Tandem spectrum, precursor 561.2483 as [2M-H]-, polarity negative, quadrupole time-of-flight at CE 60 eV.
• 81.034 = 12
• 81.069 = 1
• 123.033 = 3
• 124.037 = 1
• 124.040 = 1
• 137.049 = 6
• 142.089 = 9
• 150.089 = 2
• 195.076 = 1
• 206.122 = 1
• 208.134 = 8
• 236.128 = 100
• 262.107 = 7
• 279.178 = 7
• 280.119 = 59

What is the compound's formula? C14H19NO5
For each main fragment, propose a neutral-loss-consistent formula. 280.119 C14H18NO5-, 236.128 C13H18NO3-, 208.134 C12H18NO2-, 142.089 C7H12NO2-, 81.034 C5H5O-
Annotated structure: Cc1occc1C(=O)NCC1(CC(=O)O)CCOCC1
